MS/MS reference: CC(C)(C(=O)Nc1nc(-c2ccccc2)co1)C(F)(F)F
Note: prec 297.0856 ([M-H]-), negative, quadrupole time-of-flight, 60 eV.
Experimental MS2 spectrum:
| m/z | rel. int. |
|---|---|
| 66.0005 | 60 |
| 68.9950 | 99 |
| 96.0449 | 30 |
| 102.0354 | 279 |
| 115.0428 | 243 |
| 124.0411 | 62 |
| 131.0619 | 32 |
| 140.0512 | 30 |
| 144.0461 | 31 |
| 157.0406 | 73 |
| 158.0490 | 999 |
| 167.0620 | 797 |
| 169.0399 | 59 |
| 179.0435 | 222 |
| 179.0522 | 49 |
| 185.0352 | 233 |
| 185.0401 | 35 |
| 186.0544 | 29 |
| 197.0532 | 47 |
| 217.0583 | 58 |
CCS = 169.3
